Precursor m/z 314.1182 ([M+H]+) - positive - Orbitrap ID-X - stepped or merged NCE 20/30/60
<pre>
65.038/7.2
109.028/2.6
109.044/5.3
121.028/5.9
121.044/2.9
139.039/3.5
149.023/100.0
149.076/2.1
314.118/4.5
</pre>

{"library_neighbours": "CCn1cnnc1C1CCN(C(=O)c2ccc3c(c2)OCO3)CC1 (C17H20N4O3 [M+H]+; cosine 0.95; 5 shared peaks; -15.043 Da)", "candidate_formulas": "C14H15N7S (-0.1 ppm), C16H18F3NS (-0.9 ppm), C15H21Cl2N3 (-1.1 ppm), C10H17F6NO3 (-1.1 ppm), C18H16FNO3 (-1.6 ppm); 25 CHNOPSFCl formulas within 5 ppm", "formula": "C18H16FNO3", "smiles": "c12ccc(C(=O)NCC3(c4ccc(F)cc4)CC3)cc1OCO2"}
